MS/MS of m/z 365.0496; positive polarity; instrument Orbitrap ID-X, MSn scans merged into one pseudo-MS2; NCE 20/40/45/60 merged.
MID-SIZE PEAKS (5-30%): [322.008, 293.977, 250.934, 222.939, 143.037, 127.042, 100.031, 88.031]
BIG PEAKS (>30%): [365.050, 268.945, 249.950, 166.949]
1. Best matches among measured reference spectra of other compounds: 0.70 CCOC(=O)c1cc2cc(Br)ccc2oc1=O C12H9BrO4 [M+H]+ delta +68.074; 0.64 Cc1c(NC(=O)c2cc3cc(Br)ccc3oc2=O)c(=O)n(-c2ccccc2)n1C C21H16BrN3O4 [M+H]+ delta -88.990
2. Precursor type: [M+H]+
3. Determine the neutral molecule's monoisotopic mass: 364.0423
4. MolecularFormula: C16H17BrN2O3
5. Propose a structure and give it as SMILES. CCN1CCN(C(=O)c2cc3cc(Br)ccc3oc2=O)CC1
